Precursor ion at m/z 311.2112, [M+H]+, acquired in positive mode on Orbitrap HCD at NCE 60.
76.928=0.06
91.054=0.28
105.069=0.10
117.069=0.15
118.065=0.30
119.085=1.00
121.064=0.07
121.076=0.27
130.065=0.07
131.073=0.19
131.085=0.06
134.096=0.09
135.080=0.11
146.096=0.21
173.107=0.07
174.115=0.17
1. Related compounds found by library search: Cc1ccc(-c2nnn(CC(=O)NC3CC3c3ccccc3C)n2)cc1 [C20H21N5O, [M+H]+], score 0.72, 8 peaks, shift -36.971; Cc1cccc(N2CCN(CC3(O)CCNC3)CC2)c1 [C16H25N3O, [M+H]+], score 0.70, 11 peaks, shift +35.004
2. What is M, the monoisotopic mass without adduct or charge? 310.2045
3. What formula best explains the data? C20H26N2O
4. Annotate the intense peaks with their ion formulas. 119.085 C9H11+, 118.065 C8H8N+, 91.054 C7H7+
5. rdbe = 9
6. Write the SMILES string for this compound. Cc1ccc(C(O)CN2CCN(c3ccccc3C)CC2)cc1
7. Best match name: 1-(4-METHYLPHENYL)-2-[4-(2-METHYLPHENYL)PIPERAZIN-1-YL]ETHAN-1-OL
